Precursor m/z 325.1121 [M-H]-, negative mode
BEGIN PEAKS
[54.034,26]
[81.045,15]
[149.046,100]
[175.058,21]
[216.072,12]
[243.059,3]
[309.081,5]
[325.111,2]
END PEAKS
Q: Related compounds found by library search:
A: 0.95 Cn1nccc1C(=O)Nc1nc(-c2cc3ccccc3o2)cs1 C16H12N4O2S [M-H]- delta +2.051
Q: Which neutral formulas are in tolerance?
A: C16H20ClFN2O2 (-1.1 ppm), C11H21Cl2FN6 (+1.5 ppm), C17H18N4OS (-2.3 ppm), C9H17ClF2N8O (+3.6 ppm), C12H21F2N2O4P (-4.1 ppm); 27 CHNOPSFCl formulas within 5 ppm
Q: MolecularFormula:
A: C17H18N4OS
Q: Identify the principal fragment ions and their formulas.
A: 309.081 C16H13N4OS-, 216.072 C12H12N2S-, 81.045 C4H5N2-
Q: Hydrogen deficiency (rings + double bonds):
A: 11
Q: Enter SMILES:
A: N(C(=O)c1ccnn1C)c1nc(-c2ccc(C(C)C)cc2)cs1
Q: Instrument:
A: Orbitrap ID-X
Q: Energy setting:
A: NCE 60
